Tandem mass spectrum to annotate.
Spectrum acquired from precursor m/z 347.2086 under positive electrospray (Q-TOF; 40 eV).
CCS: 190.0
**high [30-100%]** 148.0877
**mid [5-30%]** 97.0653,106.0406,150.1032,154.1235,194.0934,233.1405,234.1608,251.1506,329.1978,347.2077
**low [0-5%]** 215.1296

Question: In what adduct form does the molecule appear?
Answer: [M+H]+
Question: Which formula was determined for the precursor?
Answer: C18H27N4O3+
Question: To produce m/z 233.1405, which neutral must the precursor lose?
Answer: C6H10O2
Question: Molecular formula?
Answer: C18H26N4O3
Question: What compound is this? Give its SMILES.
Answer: CC1CN(C(=O)c2ccnc(N3CCCC3)n2)CC2(CCOCC2)O1
Question: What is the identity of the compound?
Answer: 2-methyl-4-[2-(pyrrolidin-1-yl)pyrimidine-4-carbonyl]-1,9-dioxa-4-azaspiro[5.5]undecane
